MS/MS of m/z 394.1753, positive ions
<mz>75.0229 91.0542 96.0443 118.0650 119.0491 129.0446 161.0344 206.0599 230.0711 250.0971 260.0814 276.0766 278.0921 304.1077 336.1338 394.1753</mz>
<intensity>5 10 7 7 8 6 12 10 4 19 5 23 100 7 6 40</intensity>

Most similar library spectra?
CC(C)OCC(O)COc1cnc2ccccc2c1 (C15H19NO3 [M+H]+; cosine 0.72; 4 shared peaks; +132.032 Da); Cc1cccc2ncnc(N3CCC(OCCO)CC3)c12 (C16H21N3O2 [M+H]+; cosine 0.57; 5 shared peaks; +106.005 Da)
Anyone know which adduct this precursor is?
[M+H]+
State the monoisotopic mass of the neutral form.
393.1689
Which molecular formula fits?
C22H23N3O4
Calculate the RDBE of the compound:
13
Which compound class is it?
Diazanaphthalenes / Benzodiazines
Title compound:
Erlotinib
Enter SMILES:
C#Cc1cccc(Nc2ncnc3cc(OCCOC)c(OCCOC)cc23)c1
Instrument:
Orbitrap ID-X, MSn scans merged into one pseudo-MS2
Which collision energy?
stepped or merged NCE 20/40/45/60
